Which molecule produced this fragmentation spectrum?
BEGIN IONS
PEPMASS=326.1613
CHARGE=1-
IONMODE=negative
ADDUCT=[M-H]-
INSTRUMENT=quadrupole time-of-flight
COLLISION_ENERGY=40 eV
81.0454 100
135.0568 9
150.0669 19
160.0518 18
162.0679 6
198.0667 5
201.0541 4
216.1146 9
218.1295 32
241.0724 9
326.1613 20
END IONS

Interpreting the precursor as [M-H]- gives M = 326.1613 + 1.0073, i.e. 327.1686 Da.
Of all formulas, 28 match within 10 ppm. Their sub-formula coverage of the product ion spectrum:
C12H22ClN9 -0.3 ppm, 98%
C17H21N5O2 -2.9 ppm, 100%
C15H20F3N5 +4.6 ppm, 98%
Product-ion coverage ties C17H21N5O2 with C12H22ClN9; formula assigned as C17H21N5O2 (-2.9 ppm, RDBE 10).
Here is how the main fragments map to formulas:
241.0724 C12H9N4O2-, loss of piperidine (C5H11N)
218.1295 C12H16N3O-, loss of C5H4N2O
216.1146 C12H14N3O-, loss of C5H6N2O
160.0518 C8H6N3O-, loss of C9H14N2O
150.0669 C7H8N3O-, loss of C10H12N2O
135.0568 C7H7N2O-, loss of C10H13N3O
81.0454 C4H5N2-, loss of C13H15N3O2
Parts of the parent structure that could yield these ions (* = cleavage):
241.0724 *c1ccc(C(N)=O)cc1NC(=O)c1c[nH]c(C)n1
218.1295 *Nc1cc(C(N)=O)ccc1N1CCCCC1
216.1146 *Nc1cc(C(N)=O)ccc1N1CCCCC1
135.0568 *Nc1cc(C(N)=O)ccc1*
Identified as Cc1nc(C(=O)Nc2cc(C(N)=O)ccc2N2CCCCC2)c[nH]1 (molecular formula C17H21N5O2).
Some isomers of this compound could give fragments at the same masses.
